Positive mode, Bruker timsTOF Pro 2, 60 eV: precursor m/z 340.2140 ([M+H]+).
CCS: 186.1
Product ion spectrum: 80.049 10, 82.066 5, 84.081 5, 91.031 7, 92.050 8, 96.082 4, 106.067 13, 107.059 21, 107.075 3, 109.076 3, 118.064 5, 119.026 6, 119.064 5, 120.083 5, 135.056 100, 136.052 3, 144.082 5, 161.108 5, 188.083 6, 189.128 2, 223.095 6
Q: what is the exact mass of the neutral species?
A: 339.2059
Q: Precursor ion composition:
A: C19H26N5O+
Q: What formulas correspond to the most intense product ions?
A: 188.083 C10H10N3O+, 144.082 C10H10N+, 135.056 C7H7N2O+, 119.026 C6H3N2O+, 106.067 C7H8N+, 92.050 C6H6N+, 91.031 C5H3N2+, 80.049 C5H6N+
Q: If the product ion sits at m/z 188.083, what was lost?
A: C9H16N2
Q: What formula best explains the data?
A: C19H25N5O
Q: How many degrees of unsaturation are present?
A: 10
Q: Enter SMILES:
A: Cc1ccc(NC(=O)N(C)CC2CCN(C)C2c2cccnc2)cn1
